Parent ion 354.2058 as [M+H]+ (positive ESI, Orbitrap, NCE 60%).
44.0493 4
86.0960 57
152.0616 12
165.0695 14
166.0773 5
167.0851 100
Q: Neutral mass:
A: 353.1991
Q: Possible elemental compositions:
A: C22H27NO3 (-1.6 ppm), C15H24FN7O2 (+2.8 ppm), C15H33ClN3O2P (-3.9 ppm), C17H30F3NOS (-4.2 ppm), C16H33Cl2N3O (-4.4 ppm); 18 CHNOPSFCl formulas within 5 ppm
Q: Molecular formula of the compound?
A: C22H27NO3
Q: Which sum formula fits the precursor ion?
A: C22H28NO3+
Q: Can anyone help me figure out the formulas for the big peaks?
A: 167.0851 C13H11+, 166.0773 C13H10+, 165.0695 C13H9+, 86.0960 C5H12N+, 44.0493 C2H6N+
Q: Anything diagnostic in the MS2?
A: 86.0960 = leucine/isoleucine immonium
Q: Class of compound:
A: Amino acids, peptides, and analogues
Q: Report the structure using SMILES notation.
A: COC(=O)C(CC(C)C)NC(=O)CC(c1ccccc1)c1ccccc1
